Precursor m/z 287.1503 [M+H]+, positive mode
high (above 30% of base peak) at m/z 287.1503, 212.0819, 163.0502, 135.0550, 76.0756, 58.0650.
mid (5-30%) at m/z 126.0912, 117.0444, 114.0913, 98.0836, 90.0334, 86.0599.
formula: C15H18N4O2
rdbe: 9
groups: amide, tertiary amine, nitrile, pyridine, morpholine, pyrrolidine
smiles: Cc1nc(C(=O)N2CC3OCCN(C)C3C2)ccc1C#N
instrument: Orbitrap ID-X
collision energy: stepped or merged NCE 20/30/60
